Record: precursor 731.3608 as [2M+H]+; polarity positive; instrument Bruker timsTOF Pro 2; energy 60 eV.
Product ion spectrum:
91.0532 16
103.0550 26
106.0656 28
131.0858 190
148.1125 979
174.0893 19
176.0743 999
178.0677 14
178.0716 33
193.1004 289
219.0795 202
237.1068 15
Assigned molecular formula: C18H27N3O3S. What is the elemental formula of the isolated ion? C36H55N6O6S2+. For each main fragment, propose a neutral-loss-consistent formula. 219.0795 C8H15N2O3S+; 193.1004 C7H17N2O2S+; 176.0743 C7H14NO2S+; 148.1125 C10H14N+; 131.0858 C10H11+. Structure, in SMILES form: CS(=O)(=O)N1CCC(CNC(=O)NCC2(c3ccccc3)CC2)CC1.
